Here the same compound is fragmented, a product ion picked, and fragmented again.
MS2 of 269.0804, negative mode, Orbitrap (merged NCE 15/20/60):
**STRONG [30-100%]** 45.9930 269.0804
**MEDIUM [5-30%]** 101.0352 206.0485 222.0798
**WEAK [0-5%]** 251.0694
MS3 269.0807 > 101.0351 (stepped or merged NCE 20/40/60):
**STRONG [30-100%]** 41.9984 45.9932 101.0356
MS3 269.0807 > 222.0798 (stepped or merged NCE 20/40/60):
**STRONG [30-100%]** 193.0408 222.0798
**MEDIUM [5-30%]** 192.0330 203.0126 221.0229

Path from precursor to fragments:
C11H14ClN4O2- -(C8H9ClN2)-> C3H5N2O2-
C11H14ClN4O2- -(HNO2)-> C11H13ClN3-
Ionized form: [M-H]-
State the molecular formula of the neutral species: C11H15ClN4O2
What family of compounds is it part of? Organoheterocyclic compounds > Pyridines and derivatives > Halopyridines
Any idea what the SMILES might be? CCN(Cc1ccc(Cl)nc1)C(=C[N+](=O)[O-])NC
Which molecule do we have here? Nitenpyram
